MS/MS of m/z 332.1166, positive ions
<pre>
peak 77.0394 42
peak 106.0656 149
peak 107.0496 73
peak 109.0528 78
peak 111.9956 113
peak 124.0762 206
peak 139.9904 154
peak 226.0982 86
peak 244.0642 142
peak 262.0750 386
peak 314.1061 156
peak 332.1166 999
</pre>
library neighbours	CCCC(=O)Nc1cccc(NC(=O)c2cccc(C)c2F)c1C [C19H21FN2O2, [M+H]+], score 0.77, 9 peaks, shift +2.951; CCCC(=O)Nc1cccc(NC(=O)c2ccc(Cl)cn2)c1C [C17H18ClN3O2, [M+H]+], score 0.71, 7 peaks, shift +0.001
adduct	[M+H]+
formula	C17H18ClN3O2
neutral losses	H2O (water) to 314.1061
diagnostic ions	77.0394 = phenyl
smiles	Cc1ccc(NC(=O)C(C)C)cc1NC(=O)c1ccncc1Cl
instrument	Bruker timsTOF Pro 2
collision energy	20/40/60 eV combined
ccs	174.2
